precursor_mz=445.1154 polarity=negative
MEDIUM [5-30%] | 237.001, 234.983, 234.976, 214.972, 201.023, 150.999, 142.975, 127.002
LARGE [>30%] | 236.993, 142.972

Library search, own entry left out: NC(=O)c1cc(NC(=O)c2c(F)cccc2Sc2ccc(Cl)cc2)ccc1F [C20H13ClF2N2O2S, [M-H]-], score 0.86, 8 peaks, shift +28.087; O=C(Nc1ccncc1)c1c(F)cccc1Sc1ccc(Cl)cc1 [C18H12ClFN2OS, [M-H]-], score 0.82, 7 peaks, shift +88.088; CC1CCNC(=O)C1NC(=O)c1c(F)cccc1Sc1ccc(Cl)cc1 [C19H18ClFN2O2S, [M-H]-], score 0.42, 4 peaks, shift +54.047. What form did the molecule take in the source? [M-H]-. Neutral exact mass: 446.1231. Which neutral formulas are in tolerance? C23H24ClFN2O2S (-1.0 ppm), C19H27Cl2F3O4 (-2.6 ppm), C12H21ClF6N6O3 (-9.2 ppm); 306 CHNOPSFCl formulas within 10 ppm. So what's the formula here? C23H24ClFN2O2S. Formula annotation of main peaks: 214.972 C12H4ClS-; 127.002 C6H4FS-. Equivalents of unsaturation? 12. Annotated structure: O=C(NC1CCC(N2CCCC2=O)CC1)c1c(F)cccc1Sc1ccc(Cl)cc1. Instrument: Bruker timsTOF Pro 2. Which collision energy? 60 eV. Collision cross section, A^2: 215.2.
